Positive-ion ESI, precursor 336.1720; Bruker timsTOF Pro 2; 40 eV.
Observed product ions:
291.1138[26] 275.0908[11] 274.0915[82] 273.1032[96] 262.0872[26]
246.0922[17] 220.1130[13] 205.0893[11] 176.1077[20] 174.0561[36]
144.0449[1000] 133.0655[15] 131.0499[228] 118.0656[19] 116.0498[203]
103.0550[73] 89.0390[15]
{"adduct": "[M+H]+", "formula": "C20H21N3O2", "rdbe": "12", "groups": "amide; benzene ring; indole", "smiles": "CN(C)C(=O)c1cccc(CCNC(=O)c2ccc3cc[nH]c3c2)c1"}
